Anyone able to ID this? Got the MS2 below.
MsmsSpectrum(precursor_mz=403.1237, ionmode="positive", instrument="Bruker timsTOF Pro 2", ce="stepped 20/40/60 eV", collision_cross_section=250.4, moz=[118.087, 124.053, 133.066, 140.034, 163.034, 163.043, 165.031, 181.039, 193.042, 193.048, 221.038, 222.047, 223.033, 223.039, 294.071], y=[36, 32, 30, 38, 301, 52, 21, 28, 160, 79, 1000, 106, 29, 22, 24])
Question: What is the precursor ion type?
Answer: [M+H]+
Question: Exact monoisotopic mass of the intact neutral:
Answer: 402.1162
Question: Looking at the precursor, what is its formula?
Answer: C19H20FN4O3S+
Question: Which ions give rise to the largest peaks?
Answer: 193.042 C9H9N2OS+
Question: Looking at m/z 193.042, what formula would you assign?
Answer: C9H9N2OS+
Question: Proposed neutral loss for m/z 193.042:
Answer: C10H11FN2O2
Question: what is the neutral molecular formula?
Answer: C19H19FN4O3S
Question: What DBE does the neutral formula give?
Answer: 12
Question: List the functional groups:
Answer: amide, benzene ring, thiophene, pyrimidine, aryl fluoride
Question: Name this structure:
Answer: 2-(2-{5,6-dimethyl-4-oxo-3H,4H-thieno[2,3-d]pyrimidin-3-yl}-N-methylacetamido)-N-(4-fluorophenyl)acetamide
Question: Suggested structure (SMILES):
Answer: Cc1sc2ncn(CC(=O)N(C)CC(=O)Nc3ccc(F)cc3)c(=O)c2c1C
